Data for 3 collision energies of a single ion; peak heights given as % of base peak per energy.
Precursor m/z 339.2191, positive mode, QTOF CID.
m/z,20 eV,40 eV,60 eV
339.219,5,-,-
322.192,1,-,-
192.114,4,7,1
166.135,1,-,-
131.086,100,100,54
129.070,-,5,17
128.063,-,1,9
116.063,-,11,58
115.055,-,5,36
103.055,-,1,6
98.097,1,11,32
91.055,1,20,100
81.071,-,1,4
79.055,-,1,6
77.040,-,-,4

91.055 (C7H7+) becomes the base peak at high energy, while 131.086 (C10H11+) holds that role at low energy.
Question: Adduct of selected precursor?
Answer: [M+H]+
Question: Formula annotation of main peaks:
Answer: 131.086 C10H11+, 129.070 C10H9+, 116.063 C9H8+, 115.055 C9H7+, 98.097 C6H12N+, 91.055 C7H7+
Question: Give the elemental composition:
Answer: C20H26N4O
Question: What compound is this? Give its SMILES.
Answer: O=C(NCc1ccc(C2CC2)cc1)N1CCC(Cn2cccn2)CC1
